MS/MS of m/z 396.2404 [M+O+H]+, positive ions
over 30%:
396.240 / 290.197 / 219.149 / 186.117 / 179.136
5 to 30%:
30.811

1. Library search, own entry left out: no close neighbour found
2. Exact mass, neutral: 379.2372
3. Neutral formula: C22H29N5O
4. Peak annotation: 290.197 C15H24N5O+, 219.149 C13H19N2O+, 186.117 C12H14N2+
5. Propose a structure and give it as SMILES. O=C(NCc1nnc(C2CC2)n1C1CC1)C1CCCCN1Cc1ccccc1
6. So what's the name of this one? 1-benzyl-N-[(4,5-dicyclopropyl-4H-1,2,4-triazol-3-yl)methyl]piperidine-2-carboxamide
7. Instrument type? Bruker timsTOF Pro 2
8. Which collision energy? stepped 20/40/60 eV
9. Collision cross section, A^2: 196.3
